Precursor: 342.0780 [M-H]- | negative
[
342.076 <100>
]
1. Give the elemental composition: C16H16F3NO2S
2. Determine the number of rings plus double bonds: 8
3. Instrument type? Orbitrap ID-X
4. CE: 20% (normalized)
